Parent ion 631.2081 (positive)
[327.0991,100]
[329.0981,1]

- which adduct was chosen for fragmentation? [2M+Na]+
- Which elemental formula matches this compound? C12H20N2O5S
- What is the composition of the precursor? C24H40N4NaO10S2+
- What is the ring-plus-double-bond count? 4
- Which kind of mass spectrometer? Bruker timsTOF Pro 2
- Which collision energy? 40 eV
- CCS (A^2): 226.4
